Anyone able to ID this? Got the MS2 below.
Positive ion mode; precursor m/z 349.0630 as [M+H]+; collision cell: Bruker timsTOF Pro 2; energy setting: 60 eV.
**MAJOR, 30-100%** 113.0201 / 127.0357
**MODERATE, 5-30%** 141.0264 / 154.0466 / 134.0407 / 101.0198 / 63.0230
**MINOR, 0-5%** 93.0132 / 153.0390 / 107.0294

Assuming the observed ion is [M+H]+, M is 349.0630 - 1.0073 = 348.0557 Da.
Candidates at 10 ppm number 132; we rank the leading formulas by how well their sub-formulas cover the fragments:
C16H10F2N2O5 -0.2 ppm, 100%
C12H6F6N6 -0.3 ppm, 100%
C14H12F4N2O2S +0.5 ppm, 100%
Equal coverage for C14H12F4N2O2S and C12H6F6N6 in the MS/MS; the formula we report is C14H12F4N2O2S (+0.5 ppm, RDBE 8).
Explaining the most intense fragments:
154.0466 C8H6F2N+, loss of C6H7F2NO2S
127.0357 C7H5F2+, loss of C7H8F2N2O2S
113.0201 C6H3F2+, loss of C8H10F2N2O2S
93.0132 C6H2F+, loss of C8H11F3N2O2S
Fragment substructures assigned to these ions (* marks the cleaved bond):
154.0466 *CC(N)c1ccc(F)cc1F
127.0357 *C(*)c1ccc(F)cc1F
So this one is N-[2-amino-2-(2,4-difluorophenyl)ethyl]-2,3-difluorobenzene-1-sulfonamide, C14H12F4N2O2S, with SMILES NC(CNS(=O)(=O)c1cccc(F)c1F)c1ccc(F)cc1F.
